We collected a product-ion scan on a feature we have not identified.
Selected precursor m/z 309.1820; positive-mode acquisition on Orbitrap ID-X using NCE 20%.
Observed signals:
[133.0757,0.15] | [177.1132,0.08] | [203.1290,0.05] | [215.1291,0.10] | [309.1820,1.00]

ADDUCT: [M+H]+
NEUTRAL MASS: 308.1749
PRECURSOR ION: C17H21N6+
FORMULA: C17H20N6
RDBE: 11
SMILES: Cc1cc(N(C)C2CN(c3ccccn3)C2)n2nc(C)cc2n1
